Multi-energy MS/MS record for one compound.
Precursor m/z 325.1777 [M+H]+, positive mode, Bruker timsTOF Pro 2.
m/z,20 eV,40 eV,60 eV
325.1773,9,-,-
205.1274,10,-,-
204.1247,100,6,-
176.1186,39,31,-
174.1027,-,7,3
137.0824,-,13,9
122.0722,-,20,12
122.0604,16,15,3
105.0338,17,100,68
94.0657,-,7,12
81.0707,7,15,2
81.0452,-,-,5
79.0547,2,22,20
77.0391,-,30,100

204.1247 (C10H14N5+) dominates at low energy and 77.0391 (C6H5+) at high energy.
FORMULA	C17H20N6O
SMILES	N#CCCCn1nnc(C2(NC(=O)c3ccccc3)CCCC2)n1
